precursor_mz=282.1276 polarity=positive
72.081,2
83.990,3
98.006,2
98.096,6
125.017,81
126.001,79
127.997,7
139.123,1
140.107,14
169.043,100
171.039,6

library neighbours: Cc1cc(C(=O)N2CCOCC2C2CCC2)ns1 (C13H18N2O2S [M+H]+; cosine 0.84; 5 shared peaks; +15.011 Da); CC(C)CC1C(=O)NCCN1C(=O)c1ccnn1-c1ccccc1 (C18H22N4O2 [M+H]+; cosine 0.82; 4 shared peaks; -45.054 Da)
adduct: [M+H]+
formula: C13H19N3O2S
fragments: 169.043 C7H9N2OS+; 126.001 C5H4NOS+; 125.017 C5H5N2S+
rdbe: 6
smiles: CC(=O)N1CCN(C(=O)c2csc(C)n2)C(C)(C)C1
instrument: Bruker timsTOF Pro 2
collision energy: 40 eV
ccs: 161.9
